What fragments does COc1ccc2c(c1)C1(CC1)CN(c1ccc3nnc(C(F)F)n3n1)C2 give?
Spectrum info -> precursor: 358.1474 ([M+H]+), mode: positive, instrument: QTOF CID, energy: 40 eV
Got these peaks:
Ion m/z | Relative intensity | ion
:--- | :--- | :---
358.1483 | 66 | C18H18F2N5O+
198.0592 | 32 | C7H6F2N5+
188.1079 | 79 | C12H14NO+
185.0721 | 82 | 
173.0868 | 100 | 
172.0795 | 39 | 
171.0485 | 57 | C6H5F2N4+
160.0775 | 72 | C10H10NO+
158.0735 | 30 | 
156.0810 | 26 | C11H10N+
151.0425 | 38 | 
145.0891 | 28 | 
CCS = 185.6
